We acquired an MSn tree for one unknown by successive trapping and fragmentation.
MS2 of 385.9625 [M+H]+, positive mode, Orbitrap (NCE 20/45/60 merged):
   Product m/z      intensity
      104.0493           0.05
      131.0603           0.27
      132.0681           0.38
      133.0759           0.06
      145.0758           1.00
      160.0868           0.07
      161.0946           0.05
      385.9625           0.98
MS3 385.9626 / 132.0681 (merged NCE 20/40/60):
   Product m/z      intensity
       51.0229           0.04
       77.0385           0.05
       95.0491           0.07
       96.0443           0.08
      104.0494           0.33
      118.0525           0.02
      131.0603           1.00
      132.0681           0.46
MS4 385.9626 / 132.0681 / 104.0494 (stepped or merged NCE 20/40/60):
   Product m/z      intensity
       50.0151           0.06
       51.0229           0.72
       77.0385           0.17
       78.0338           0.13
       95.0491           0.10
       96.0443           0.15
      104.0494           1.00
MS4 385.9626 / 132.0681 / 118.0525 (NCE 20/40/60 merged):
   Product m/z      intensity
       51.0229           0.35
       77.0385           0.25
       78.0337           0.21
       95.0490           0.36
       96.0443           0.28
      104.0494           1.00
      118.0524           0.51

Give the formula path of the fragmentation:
C13H13BrN3O2S2+, minus C5H5BrNO2S2 gives C8H8N2+, minus CH2N gives C7H6N+
C13H13BrN3O2S2+, minus C5H5BrNO2S2 gives C8H8N2+, minus CH2 gives C7H6N2+
Q: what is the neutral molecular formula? C13H12BrN3O2S2
Elucidated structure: O=S(=O)(NCCc1c[nH]c2ncccc12)c1ccc(Br)s1
Name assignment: 5-BROMO-N-(2-{1H-PYRROLO[2,3-B]PYRIDIN-3-YL}ETHYL)THIOPHENE-2-SULFONAMIDE
